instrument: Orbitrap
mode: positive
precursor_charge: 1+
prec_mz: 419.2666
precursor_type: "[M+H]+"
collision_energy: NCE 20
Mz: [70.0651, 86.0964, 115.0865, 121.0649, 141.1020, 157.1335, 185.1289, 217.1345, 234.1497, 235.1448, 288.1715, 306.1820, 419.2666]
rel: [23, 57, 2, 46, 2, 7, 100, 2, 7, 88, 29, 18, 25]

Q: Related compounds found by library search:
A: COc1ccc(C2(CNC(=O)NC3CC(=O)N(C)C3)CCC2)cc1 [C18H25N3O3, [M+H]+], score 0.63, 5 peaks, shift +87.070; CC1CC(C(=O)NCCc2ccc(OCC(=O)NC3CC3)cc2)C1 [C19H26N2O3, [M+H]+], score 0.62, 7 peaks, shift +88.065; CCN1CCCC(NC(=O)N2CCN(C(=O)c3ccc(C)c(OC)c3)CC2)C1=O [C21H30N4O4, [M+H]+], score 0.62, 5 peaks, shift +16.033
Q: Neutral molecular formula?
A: C22H34N4O4
Q: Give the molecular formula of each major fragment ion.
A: 235.1448 C13H19N2O2+; 185.1289 C9H17N2O2+; 86.0964 C5H12N+
Q: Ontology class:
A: Organic acids and derivatives > Carboxylic acids and derivatives > Amino acids, peptides, and analogues
Q: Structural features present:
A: amide, pyrrolidine
Q: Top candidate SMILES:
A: CC=CC=CC=CC(=O)N(C)C(C(=O)NC(C)C(=O)N1CCCC1C(N)=O)C(C)C
